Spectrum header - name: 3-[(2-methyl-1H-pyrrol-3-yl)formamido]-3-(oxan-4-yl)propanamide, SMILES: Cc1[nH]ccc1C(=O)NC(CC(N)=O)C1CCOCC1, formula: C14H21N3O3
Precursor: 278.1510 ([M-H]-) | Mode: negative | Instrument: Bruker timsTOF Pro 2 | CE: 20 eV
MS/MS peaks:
strong (>30%): 197.093 [C9H13N2O3-] 278.151 [C14H20N3O3-]
medium (5-30%): 123.056 [C6H7N2O-] 80.051 [C5H6N-] 219.114 [C12H15N2O2-]
weak (<5%): 155.083 [C7H11N2O2-] 154.088 [C8H12NO2-]
Collision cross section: 171.3
